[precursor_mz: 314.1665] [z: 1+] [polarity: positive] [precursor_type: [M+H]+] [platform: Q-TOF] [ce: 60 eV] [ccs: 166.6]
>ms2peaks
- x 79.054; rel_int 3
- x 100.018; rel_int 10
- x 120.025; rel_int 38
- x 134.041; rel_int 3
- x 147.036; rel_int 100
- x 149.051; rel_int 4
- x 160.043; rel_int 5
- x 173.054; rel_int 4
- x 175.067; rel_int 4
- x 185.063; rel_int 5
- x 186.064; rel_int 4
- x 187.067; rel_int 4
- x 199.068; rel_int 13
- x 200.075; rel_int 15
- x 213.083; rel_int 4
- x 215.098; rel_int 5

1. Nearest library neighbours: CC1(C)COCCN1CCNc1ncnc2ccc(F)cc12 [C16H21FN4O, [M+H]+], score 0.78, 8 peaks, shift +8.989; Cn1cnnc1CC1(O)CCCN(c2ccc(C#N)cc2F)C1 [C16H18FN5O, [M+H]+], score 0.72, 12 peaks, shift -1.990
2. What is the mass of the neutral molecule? 313.1590
3. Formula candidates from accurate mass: C12H28ClN3O2S (+0.5 ppm), C18H20FN3O (+0.6 ppm), C15H21F2N3O2 (-3.1 ppm); 28 CHNOPSFCl formulas within 10 ppm
4. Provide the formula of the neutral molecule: C18H20FN3O
5. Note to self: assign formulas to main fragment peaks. 215.098 C13H12FN2+; 200.075 C12H9FN2+; 199.068 C12H8FN2+; 185.063 C12H8FN+; 160.043 C9H5FN2+; 147.036 C8H4FN2+; 120.025 C7H3FN+; 100.018 C7H2N+
6. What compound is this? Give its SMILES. N#Cc1cc(F)ccc1N1CCC2C(CCC(=O)N2C2CC2)C1
